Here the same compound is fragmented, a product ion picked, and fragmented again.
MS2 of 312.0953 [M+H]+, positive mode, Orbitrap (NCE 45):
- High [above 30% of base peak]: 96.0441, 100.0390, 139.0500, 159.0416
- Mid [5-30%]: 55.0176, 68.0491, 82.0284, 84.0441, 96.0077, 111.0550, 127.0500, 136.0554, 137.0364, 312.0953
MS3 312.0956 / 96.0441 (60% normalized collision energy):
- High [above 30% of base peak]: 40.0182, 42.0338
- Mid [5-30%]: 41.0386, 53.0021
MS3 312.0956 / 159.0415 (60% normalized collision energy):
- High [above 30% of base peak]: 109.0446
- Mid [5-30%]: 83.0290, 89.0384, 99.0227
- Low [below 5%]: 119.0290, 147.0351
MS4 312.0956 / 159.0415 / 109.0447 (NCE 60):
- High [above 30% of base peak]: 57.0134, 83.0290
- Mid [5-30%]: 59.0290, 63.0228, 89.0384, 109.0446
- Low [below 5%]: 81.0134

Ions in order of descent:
C14H13F3N3O2+, minus C6H7N3O2 gives C8H6F3+, minus CF2 gives C7H6F+
1. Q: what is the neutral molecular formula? C14H12F3N3O2
2. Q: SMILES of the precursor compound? COc1ncc(C(=O)NCc2ccccc2C(F)(F)F)cn1
3. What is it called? 2-METHOXY-N-{[2-(TRIFLUOROMETHYL)PHENYL]METHYL}PYRIMIDINE-5-CARBOXAMIDE
